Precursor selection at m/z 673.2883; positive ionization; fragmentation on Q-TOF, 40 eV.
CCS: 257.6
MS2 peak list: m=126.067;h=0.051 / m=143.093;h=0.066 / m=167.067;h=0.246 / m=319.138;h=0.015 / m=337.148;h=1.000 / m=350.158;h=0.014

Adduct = [2M+H]+
Neutral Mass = 336.1398
Formula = C16H18F2N4O2
Smiles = O=C(NCCCc1nc(=O)[nH][nH]1)C1(c2ccc(F)cc2F)CCC1
Name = 1-(2,4-difluorophenyl)-N-[3-(5-oxo-2,5-dihydro-1H-1,2,4-triazol-3-yl)propyl]cyclobutane-1-carboxamide
